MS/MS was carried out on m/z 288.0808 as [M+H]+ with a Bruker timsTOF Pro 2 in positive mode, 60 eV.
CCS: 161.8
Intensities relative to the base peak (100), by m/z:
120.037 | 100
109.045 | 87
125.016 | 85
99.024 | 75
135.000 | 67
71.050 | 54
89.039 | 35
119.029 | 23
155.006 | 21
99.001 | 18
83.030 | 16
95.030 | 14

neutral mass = 287.0724
precursor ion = C13H16ClFNO3+
diagnostic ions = 109.045 = fluorobenzyl
formula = C13H15ClFNO3
groups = amide; alcohol; benzene ring; aryl fluoride; aryl chloride
smiles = O=C(NC(CO)c1cccc(Cl)c1F)C1CCCO1
